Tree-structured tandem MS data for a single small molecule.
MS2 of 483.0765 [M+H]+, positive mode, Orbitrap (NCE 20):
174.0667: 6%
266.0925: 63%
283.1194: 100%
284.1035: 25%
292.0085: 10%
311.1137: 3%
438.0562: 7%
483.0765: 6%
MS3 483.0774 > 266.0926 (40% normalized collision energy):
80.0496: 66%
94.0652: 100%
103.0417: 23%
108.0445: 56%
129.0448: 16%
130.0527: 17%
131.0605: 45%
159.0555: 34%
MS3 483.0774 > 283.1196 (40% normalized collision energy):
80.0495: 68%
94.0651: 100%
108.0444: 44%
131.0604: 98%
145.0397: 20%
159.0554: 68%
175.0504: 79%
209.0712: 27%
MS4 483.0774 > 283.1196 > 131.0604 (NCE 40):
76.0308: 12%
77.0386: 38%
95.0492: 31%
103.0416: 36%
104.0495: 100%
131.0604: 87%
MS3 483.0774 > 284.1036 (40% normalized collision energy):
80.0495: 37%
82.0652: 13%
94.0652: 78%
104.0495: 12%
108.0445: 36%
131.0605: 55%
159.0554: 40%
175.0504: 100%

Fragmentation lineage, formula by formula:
C21H20BrN6O3+ -(C6H8BrN3O)-> C15H12N3O2+
C21H20BrN6O3+ -(C6H5BrN2O)-> C15H15N4O2+ -(C7H8N2O2)-> C8H7N2+
Formula	C21H19BrN6O3
Class	Organic acids and derivatives > Carboxylic acids and derivatives > Amino acids, peptides, and analogues
Name	Complement factor D-IN-1
Smiles	NC(=O)c1nn(CC(=O)N2C(C(=O)Nc3cccc(Br)n3)CC3CC32)c2ccccc12
